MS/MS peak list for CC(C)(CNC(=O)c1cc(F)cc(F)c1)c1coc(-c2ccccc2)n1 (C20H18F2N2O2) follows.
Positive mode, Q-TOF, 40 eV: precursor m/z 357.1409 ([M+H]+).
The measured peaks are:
77.038 = 91, 104.050 = 73, 105.034 = 999, 113.020 = 74, 130.066 = 33, 141.015 = 970, 144.081 = 45, 145.101 = 35, 157.089 = 56, 158.042 = 31, 172.113 = 132, 188.108 = 69, 200.108 = 305
CCS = 183.2
